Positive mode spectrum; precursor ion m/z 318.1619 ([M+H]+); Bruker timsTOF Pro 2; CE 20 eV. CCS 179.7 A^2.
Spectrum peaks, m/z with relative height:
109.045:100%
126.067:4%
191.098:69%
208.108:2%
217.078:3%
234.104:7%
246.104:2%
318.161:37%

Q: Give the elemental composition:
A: C17H20FN3O2
Q: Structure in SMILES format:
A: Cc1nc(C(=O)N(Cc2ccc(F)cc2)C2CCOCC2)c[nH]1
